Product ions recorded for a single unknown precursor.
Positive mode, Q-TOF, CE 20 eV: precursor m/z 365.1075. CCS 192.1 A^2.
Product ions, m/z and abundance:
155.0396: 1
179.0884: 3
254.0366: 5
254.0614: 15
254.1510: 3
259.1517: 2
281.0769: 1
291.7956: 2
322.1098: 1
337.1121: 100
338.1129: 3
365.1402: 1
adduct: [M+H-NH3]+
formula: C19H19N5O2S
smiles: NC(=O)C1CCCCN1C(=O)c1nc(-c2cccs2)n(-c2ccccc2)n1
